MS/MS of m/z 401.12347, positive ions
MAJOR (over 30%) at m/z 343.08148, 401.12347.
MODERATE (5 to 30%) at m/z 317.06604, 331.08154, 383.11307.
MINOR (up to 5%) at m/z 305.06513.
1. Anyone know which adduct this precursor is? [M+H]+
2. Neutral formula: C21H20O8
3. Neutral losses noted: H2O (water) to 383.11307
4. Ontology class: Benzopyrans / 1-benzopyrans
5. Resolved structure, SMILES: COc1c2c(c(O)c3c(=O)c4c(OC)c(O)ccc4oc13)C1CCCC(C)(O2)O1
6. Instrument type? Orbitrap ID-X
7. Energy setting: 20% (normalized)
